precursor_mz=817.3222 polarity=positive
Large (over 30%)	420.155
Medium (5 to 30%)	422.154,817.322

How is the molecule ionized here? [2M+Na]+
Based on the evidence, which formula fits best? C20H28ClNO5
Instrument: Bruker timsTOF Pro 2
Energy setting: 20 eV
CCS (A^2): 285.2
